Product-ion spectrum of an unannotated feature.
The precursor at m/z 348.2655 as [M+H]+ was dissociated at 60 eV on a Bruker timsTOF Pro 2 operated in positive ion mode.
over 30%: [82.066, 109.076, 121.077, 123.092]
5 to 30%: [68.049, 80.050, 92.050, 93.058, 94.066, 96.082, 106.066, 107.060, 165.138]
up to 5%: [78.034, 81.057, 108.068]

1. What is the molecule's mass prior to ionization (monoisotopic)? 347.2573
2. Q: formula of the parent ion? C20H34N3O2+
3. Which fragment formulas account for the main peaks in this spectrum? 123.092 C7H11N2+, 121.077 C7H9N2+, 109.076 C6H9N2+, 92.050 C6H6N+, 82.066 C5H8N+
4. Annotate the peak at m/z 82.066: C5H8N+
5. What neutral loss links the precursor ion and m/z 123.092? C13H23NO2
6. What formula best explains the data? C20H33N3O2
7. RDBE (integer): 6
8. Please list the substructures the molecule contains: tertiary amine, pyridine, piperidine
9. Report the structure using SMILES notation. CC(C)N(C)c1ccc(CN2CCC(OC3CCOCC3)CC2)cn1
